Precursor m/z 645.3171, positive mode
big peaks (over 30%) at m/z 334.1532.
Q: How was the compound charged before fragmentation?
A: [2M+Na]+
Q: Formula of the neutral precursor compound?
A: C18H21N3O2
Q: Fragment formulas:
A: 334.1532 C18H21N3NaO2+
Q: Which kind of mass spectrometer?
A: Bruker timsTOF Pro 2
Q: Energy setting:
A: 40 eV
Q: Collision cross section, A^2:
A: 252.4
